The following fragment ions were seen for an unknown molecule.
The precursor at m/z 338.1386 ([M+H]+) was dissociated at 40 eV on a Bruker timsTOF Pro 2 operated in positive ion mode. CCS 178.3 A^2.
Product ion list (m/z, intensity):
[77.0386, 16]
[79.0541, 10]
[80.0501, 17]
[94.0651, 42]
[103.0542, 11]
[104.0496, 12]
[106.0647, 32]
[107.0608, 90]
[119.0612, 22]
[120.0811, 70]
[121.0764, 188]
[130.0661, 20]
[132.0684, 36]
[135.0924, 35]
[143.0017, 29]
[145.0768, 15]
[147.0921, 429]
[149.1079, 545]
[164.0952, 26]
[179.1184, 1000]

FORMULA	C15H20ClN5O2
SMILES	COCCn1ncc2c1C(NC(=O)c1c(Cl)cnn1C)CCC2
